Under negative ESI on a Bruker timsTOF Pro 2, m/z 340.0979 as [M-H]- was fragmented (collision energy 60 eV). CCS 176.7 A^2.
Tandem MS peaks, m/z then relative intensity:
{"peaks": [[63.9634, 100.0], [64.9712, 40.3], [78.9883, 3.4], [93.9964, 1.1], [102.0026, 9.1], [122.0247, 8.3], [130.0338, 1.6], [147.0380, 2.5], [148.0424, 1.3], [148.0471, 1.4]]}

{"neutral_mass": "341.1045", "precursor_ion": "C14H18N3O5S-", "fragments": "102.0026 C3H4NOS-, 64.9712 HO2S-, 63.9634 O2S-", "formula": "C14H19N3O5S", "rdbe": "7", "groups": "amide; nitro; sulfonamide; benzene ring", "smiles": "O=C(NCCS(=O)(=O)NCC1CCC1)c1ccc([N+](=O)[O-])cc1"}
